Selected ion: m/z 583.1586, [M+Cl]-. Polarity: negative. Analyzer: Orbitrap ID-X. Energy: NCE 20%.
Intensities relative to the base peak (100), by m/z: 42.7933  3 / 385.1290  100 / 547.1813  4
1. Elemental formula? C27H32O12
2. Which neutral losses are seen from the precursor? ClH (hydrogen chloride) to 547.1813
3. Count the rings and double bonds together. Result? 12
4. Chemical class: Phenylpropanoids and polyketides / Flavonoids
5. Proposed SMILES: COc1ccc(-c2oc3c(CCC(C)(C)O)c(OC4OC(CO)C(O)C(O)C4O)cc(O)c3c(=O)c2O)cc1
6. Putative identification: Maohuoside A
